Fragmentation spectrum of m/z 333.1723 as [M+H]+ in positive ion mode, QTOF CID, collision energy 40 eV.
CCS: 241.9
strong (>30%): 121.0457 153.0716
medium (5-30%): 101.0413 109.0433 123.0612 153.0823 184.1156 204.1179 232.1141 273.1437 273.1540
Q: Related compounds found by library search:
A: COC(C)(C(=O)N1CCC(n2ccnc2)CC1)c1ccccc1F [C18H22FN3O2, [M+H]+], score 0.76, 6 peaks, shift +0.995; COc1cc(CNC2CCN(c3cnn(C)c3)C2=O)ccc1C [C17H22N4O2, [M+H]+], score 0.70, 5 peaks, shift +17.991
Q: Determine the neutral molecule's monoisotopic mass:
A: 332.1649
Q: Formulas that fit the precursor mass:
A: C17H21FN4O2 (+0.5 ppm), C10H26F2N6S2 (+6.6 ppm), C12H27F2N2O4P (-7.9 ppm); 40 CHNOPSFCl formulas within 10 ppm
Q: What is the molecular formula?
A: C17H21FN4O2
Q: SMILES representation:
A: COC(C)(C(=O)N1CCC(n2cncn2)CC1)c1ccccc1F
Q: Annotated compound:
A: 2-(2-fluorophenyl)-2-methoxy-1-[4-(1H-1,2,4-triazol-1-yl)piperidin-1-yl]propan-1-one
